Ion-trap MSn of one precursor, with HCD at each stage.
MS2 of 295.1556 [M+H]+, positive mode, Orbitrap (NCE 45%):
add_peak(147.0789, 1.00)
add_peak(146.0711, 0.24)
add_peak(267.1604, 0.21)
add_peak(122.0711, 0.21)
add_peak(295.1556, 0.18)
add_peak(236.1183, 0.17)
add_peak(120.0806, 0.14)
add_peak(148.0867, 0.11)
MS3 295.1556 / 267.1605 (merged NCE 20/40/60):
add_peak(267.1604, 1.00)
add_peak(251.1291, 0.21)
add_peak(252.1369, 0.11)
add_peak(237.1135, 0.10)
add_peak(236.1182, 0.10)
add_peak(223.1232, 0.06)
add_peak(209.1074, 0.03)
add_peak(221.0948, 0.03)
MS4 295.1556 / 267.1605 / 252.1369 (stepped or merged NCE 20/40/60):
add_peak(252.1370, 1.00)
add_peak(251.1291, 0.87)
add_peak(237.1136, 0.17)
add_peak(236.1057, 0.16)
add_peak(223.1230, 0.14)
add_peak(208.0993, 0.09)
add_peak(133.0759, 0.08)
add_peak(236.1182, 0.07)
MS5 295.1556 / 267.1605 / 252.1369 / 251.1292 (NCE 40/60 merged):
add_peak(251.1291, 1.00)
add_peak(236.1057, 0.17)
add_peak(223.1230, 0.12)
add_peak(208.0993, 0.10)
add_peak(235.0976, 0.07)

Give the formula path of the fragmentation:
C17H19N4O+, minus CO gives C16H19N4+, minus CH3 gives C15H16N4+, minus H gives C15H15N4+
Suggest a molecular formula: C17H18N4O. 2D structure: Cc1cccc(N(C)C(=O)c2cc(C)nc3n[nH]c(C)c23)c1.
